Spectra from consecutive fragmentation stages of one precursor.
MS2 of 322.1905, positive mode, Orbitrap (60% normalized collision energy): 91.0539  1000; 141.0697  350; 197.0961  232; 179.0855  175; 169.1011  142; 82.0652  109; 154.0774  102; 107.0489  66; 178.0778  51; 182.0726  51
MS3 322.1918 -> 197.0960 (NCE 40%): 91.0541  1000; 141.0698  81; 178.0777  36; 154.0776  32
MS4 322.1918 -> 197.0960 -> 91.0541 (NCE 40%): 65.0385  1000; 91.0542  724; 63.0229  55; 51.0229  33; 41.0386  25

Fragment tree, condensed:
C20H24N3O+ -(C6H11N3)-> C14H13O+ -(C7H6O)-> C7H7+
1. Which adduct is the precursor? [M+H]+
2. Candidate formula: C20H23N3O
3. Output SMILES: c1ccc(COc2cccc(CNCCCn3ccnc3)c2)cc1
